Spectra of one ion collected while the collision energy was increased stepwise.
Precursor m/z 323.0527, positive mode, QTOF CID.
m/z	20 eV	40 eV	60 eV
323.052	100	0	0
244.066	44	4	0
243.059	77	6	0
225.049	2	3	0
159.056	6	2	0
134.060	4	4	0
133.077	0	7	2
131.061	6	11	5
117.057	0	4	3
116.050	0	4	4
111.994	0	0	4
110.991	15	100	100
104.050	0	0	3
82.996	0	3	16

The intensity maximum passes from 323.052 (C14H15N2O3S2+) at low energy to 110.991 (C5H3OS+) at high energy.
adduct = [M+H]+
fragments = 244.066 C13H12N2OS+; 243.059 C13H11N2OS+; 131.061 C8H7N2+; 110.991 C5H3OS+; 82.996 C4H3S+
formula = C14H14N2O3S2
smiles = CS(=O)(=O)N1CCc2c(NC(=O)c3ccsc3)cccc21
name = N-(1-methanesulfonyl-2,3-dihydro-1H-indol-4-yl)thiophene-3-carboxamide
